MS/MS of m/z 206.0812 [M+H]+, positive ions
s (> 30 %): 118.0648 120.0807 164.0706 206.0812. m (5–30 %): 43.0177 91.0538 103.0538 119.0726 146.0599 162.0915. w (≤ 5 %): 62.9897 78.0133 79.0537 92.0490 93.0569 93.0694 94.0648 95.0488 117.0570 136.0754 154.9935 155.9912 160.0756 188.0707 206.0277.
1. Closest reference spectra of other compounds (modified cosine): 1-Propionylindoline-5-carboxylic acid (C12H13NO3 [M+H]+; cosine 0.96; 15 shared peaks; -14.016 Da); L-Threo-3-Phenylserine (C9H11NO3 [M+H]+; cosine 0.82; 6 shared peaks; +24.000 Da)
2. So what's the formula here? C11H11NO3
3. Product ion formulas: 164.0706 C9H10NO2+, 162.0915 C10H12NO+, 146.0599 C9H8NO+, 120.0807 C8H10N+, 119.0726 C8H9N+, 118.0648 C8H8N+, 91.0538 C7H7+, 43.0177 C2H3O+
4. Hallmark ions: 91.0538 = benzyl/tropylium
5. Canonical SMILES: CC(=O)N1CCc2cc(C(=O)O)ccc21
6. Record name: 1-acetylindoline-5-carboxylic acid
7. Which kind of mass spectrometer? Orbitrap ID-X
8. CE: NCE 20/30/60 merged
